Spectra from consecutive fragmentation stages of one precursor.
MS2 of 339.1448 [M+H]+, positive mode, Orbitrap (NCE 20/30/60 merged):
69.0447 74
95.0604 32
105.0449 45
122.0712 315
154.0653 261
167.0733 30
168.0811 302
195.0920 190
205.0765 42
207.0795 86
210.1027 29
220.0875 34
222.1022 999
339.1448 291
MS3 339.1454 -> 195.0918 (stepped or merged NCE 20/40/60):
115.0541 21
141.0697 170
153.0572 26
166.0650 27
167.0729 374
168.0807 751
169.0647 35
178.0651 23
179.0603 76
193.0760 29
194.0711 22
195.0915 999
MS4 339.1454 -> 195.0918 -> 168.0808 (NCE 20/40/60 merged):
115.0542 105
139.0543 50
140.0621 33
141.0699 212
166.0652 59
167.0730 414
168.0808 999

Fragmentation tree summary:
C18H19N4O3+ -(C5H8N2O3)-> C13H11N2+ -(CHN)-> C12H10N+
Anyone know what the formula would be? C18H18N4O3
Deduced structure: O=C(O)CCC(=O)N1CCc2[nH]cnc2C1c1cccc2[nH]ccc12
